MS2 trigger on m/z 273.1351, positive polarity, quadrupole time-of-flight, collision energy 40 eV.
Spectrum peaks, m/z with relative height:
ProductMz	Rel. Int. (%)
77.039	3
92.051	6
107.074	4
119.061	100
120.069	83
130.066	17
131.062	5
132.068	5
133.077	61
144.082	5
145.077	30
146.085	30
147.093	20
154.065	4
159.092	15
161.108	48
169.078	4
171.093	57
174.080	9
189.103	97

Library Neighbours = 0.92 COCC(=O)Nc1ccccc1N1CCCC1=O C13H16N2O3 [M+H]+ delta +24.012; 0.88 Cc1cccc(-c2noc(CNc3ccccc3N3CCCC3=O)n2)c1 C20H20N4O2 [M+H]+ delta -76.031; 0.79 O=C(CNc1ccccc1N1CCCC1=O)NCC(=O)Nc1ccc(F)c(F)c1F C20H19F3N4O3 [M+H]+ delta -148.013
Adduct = [M+H]+
Formula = C14H16N4O2
Precursor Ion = C14H17N4O2+
Fragments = 189.103 C11H13N2O+, 171.093 C11H11N2+, 161.108 C10H13N2+, 146.085 C9H10N2+, 145.077 C9H9N2+, 133.077 C8H9N2+, 120.069 C7H8N2+, 119.061 C7H7N2+
Groups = lactam; aniline nitrogen; benzene ring
Name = 1-(2-{[(3-methyl-1,2,4-oxadiazol-5-yl)methyl]amino}phenyl)pyrrolidin-2-one
Smiles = Cc1noc(CNc2ccccc2N2CCCC2=O)n1
